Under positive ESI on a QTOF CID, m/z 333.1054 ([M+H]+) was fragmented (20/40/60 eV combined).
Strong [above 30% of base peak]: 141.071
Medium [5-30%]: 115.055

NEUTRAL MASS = 332.0983
FORMULA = C20H16N2OS
FRAGMENTS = 141.071 C11H9+
RDBE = 14
SMILES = c1ccc(Cc2nnc(SCc3cccc4ccccc34)o2)cc1
NAME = 2-benzyl-5-{[(naphthalen-1-yl)methyl]sulfanyl}-1,3,4-oxadiazole
